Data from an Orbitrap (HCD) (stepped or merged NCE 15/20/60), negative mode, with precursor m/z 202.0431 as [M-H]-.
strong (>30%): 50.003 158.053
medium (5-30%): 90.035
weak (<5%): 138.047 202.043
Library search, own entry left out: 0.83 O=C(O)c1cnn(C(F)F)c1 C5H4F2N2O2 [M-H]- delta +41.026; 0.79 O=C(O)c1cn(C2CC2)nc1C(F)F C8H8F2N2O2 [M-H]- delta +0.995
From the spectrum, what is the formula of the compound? C7H7F2N3O2
What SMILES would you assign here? O=C(O)c1nnn(C2CC2)c1C(F)F
